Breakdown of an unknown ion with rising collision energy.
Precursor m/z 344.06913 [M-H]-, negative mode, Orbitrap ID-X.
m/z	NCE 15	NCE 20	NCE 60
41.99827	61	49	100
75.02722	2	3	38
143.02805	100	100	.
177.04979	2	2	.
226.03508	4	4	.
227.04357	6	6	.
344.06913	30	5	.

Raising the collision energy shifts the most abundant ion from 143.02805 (C5H7N2OS-) to 41.99827 (CNO-).
For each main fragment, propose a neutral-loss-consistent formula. 143.02805 C5H7N2OS-; 75.02722 C3H7S-; 41.99827 CNO-
Composition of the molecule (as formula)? C14H14F3N3O2S
Structure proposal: CCCSc1nnc(CNC(=O)c2cccc(C(F)(F)F)c2)o1
